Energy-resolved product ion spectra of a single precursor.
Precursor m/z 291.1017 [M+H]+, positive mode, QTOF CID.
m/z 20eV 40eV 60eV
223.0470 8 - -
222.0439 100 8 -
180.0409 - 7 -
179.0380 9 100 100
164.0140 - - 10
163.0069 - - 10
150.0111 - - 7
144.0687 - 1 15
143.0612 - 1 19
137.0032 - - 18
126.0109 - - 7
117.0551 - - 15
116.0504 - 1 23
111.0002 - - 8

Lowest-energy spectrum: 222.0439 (C10H9ClN3O+) on top. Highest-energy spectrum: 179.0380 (C9H8ClN2+) on top.
1. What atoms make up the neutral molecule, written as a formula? C14H15ClN4O
2. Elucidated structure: C=C1CN(C(=O)NCc2nc3cccc(Cl)c3n2C)C1
